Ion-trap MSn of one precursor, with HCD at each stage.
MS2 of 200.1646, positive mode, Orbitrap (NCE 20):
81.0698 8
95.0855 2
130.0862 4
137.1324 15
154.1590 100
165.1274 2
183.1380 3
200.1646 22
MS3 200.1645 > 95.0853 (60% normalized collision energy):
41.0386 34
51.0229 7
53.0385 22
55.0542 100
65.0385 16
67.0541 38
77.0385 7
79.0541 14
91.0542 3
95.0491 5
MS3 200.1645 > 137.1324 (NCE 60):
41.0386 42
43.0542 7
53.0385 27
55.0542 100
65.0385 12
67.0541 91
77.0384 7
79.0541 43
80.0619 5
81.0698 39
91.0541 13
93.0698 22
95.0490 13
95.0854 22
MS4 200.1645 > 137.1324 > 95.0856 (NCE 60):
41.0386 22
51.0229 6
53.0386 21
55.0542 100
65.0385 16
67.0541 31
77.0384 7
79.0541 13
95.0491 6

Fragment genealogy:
C11H22NO2+ -(C4H11NO2)-> C7H11+
C11H22NO2+ -(CH5NO2)-> C10H17+ -(C3H6)-> C7H11+
Adduct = [M+H]+
Formula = C11H21NO2
Smiles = CC1CCC(C(C)C)C(N)(C(=O)O)C1
